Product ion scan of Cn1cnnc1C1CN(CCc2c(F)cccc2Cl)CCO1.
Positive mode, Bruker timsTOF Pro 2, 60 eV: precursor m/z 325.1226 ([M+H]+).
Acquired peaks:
+++ (>30%): 101.0388 [C8H5+], 102.0463, 121.0452 [C8H6F+], 137.0158, 157.0221 [C8H7ClF+]
++ (5-30%): 84.0558 [C3H6N3+]
CCS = 164.4
